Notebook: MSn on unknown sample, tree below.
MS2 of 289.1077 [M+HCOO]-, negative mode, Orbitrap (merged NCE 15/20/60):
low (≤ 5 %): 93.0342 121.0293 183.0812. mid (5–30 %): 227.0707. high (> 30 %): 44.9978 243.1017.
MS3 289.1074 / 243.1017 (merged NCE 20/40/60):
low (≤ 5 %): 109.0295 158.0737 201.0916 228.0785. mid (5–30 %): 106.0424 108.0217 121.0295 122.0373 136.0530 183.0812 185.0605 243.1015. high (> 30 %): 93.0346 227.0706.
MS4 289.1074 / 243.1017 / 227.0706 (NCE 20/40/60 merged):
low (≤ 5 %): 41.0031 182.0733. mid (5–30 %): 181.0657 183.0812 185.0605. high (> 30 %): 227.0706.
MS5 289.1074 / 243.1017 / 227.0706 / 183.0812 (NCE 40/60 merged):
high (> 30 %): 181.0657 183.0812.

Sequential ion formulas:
C16H17O5-, minus CH2O2 gives C15H15O3-, minus CH4 gives C14H11O3-, minus CO2 gives C13H11O-
formula	C15H16O3
np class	Shikimates and Phenylpropanoids / Stilbenoids
smiles	COc1cc(O)cc(CCc2cccc(O)c2)c1
name	batatasin III
